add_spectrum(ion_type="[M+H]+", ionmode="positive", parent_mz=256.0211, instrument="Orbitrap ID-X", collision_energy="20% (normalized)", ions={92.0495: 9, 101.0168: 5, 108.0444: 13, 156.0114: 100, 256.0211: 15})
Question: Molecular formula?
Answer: C9H9N3O2S2
Question: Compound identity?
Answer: sulfathiazole
Question: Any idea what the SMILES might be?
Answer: c1(NS(=O)(=O)c2ccc(N)cc2)nccs1
